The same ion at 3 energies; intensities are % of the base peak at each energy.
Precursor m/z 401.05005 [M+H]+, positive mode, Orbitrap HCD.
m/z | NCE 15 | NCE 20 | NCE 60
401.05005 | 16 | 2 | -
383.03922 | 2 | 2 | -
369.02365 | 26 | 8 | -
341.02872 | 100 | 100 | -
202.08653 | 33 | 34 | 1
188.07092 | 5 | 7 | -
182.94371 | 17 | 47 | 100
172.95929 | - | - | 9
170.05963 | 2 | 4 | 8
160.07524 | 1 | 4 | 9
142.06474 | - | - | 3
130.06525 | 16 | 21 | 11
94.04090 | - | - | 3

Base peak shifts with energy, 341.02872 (C17H14BrN2O+) first, then 182.94371 (C7H4BrO+) at the top of the ramp.
FORMULA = C19H17BrN2O3
SMILES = COC(=O)C(Cc1c[nH]c2ccccc12)NC(=O)c1ccc(Br)cc1
